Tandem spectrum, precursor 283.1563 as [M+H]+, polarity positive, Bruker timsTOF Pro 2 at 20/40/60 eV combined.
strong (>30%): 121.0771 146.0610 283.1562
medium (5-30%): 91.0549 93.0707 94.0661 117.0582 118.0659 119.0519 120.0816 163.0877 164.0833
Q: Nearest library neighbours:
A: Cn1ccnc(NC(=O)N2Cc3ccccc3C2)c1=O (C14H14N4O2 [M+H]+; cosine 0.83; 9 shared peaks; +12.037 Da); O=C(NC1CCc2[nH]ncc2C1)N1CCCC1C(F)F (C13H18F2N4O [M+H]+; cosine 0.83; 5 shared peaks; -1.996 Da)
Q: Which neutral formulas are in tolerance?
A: C16H18N4O (+3.4 ppm), C12H26O5S (-3.8 ppm), C10H20F2N4O3 (-4.7 ppm); 20 CHNOPSFCl formulas within 10 ppm
Q: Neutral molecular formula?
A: C16H18N4O
Q: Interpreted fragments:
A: 146.0610 C9H8NO+, 121.0771 C7H9N2+, 120.0816 C8H10N+
Q: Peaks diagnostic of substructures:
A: 91.0549 = benzyl/tropylium
Q: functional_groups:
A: urea; benzene ring; pyrazole
Q: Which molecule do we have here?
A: N-(4,5,6,7-tetrahydro-1H-indazol-5-yl)-2,3-dihydro-1H-isoindole-2-carboxamide
Q: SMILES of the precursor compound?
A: c1cccc2c1CN(C(=O)NC1CCc3[nH]ncc3C1)C2
